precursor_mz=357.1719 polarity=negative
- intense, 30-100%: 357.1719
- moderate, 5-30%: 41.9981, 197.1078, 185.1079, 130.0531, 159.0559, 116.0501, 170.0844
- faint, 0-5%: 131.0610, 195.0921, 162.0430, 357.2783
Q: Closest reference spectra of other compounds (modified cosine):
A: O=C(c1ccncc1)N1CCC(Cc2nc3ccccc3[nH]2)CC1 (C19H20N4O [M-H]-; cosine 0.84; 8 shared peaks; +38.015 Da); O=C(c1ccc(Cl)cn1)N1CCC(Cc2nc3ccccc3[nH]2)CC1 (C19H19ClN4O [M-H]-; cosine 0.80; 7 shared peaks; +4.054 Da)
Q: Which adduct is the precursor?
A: [M-H]-
Q: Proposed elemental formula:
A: C22H22N4O
Q: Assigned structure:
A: Cc1cc(C#N)ccc1C(=O)N1CCC(Cc2nc3ccccc3[nH]2)CC1
Q: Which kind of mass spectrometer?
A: Orbitrap ID-X
Q: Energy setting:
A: merged NCE 20/45/60
